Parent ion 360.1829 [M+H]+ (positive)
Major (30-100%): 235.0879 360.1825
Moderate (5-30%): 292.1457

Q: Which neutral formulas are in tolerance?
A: C10H26FN7O4S (+1.5 ppm), C21H21N5O (+2.8 ppm), C17H26FNO6 (+3.4 ppm), C18H27F2NO2S (+7.1 ppm); 49 CHNOPSFCl formulas within 10 ppm
Q: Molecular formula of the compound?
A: C21H21N5O
Q: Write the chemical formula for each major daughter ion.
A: 292.1457 C18H18N3O+, 235.0879 C15H11N2O+
Q: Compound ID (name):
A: 2-methyl-1-phenyl-N-[3-(1H-pyrazol-1-yl)propyl]-1H-1,3-benzodiazole-5-carboxamide
Q: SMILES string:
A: Cc1nc2cc(C(=O)NCCCn3cccn3)ccc2n1-c1ccccc1
Q: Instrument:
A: Bruker timsTOF Pro 2
Q: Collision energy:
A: 20 eV
Q: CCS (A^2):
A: 192.9
